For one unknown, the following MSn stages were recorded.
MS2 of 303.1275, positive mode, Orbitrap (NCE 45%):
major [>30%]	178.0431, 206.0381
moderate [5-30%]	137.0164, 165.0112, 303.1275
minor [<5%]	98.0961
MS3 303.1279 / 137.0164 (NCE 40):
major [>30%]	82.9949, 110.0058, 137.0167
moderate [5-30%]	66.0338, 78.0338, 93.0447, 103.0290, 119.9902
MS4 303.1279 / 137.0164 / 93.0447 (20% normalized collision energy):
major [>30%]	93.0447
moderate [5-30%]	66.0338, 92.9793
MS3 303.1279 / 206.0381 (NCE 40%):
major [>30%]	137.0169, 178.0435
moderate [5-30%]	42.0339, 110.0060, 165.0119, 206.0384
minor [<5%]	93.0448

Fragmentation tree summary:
C15H19N4OS+, minus C6H11N gives C9H8N3OS+
Q: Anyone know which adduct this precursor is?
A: [M+H]+
Q: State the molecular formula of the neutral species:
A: C15H18N4OS
Q: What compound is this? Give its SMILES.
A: c12c(N)nc(C)nc1sc(C(=O)N1CCCC3CC31)c2C
